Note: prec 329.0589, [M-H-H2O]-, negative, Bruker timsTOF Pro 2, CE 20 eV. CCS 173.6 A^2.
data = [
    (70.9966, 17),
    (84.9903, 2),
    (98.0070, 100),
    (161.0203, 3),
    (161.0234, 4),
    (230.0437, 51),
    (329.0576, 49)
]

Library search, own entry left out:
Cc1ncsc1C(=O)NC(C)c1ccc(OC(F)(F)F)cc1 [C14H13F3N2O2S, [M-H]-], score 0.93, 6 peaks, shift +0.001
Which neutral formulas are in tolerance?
C17H17O6P (+1.3 ppm), C15H18ClFO6 (-2.5 ppm), C16H16N2O5S (-3.6 ppm), C16H22ClFOS2 (-4.9 ppm); 114 CHNOPSFCl formulas within 10 ppm
Determine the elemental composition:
C16H16N2O5S
Fragment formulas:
161.0234 C9H5O3-, 98.0070 C4H4NS-
Neutral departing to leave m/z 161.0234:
C7H8N2OS
Proposed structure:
COCc1nc(C(=O)NC(C(=O)O)c2ccc3c(c2)CCO3)cs1
